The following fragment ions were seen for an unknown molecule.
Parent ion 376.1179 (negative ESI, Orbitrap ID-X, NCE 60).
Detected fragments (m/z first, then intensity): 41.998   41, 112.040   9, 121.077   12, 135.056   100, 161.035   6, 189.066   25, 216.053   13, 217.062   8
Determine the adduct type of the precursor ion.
[M+Cl]-
Neutral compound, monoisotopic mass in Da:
341.1488
Ion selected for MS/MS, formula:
C17H19ClN5O3-
Product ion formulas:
217.062 C11H9N2O3-, 189.066 C10H9N2O2-, 135.056 C7H7N2O-, 121.077 C7H9N2-, 41.998 CNO-
m/z 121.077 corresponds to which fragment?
C7H9N2-
Neutral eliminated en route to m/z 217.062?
C6H10ClN3
What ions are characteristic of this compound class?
41.998 = cyanate
Determine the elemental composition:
C17H19N5O3
Rings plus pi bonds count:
11
Anyone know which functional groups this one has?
amide, lactam, benzene ring, pyrazole
Canonical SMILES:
CN1C(=O)CC(C(=O)Nc2cccc(C(N)=O)c2)C1c1ccnn1C
